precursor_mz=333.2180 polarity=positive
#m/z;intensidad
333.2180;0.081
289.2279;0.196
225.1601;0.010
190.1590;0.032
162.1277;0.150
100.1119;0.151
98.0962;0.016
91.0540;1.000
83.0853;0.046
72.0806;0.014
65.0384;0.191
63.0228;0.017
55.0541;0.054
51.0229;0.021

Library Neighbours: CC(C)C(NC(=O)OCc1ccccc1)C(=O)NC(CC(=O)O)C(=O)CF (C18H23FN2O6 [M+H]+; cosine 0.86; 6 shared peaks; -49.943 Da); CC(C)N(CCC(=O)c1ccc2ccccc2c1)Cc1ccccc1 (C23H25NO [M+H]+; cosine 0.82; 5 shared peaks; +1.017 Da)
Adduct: [M+H]+
Formula: C19H28N2O3
Precursor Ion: C19H29N2O3+
Smiles: c1cccc(COC(=O)NC(C(=O)NC2CCCCC2)C(C)C)c1
Instrument: Orbitrap ID-X, MSn scans merged into one pseudo-MS2
Collision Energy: stepped or merged NCE 15/20/40/60
